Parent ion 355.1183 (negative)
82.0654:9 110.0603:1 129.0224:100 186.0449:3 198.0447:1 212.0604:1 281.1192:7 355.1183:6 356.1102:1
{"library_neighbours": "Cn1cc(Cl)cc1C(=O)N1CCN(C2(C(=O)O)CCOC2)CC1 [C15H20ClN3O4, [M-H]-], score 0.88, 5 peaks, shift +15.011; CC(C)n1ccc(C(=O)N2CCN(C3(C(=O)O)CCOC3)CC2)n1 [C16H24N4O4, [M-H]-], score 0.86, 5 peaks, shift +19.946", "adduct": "[M-H]-", "formula": "C15H21ClN4O4", "smiles": "Cc1c(Cl)c(C(=O)N2CCN(C3(C(=O)O)CCOC3)CC2)nn1C", "instrument": "Bruker timsTOF Pro 2", "collision_energy": "40 eV", "ccs": "193.7"}
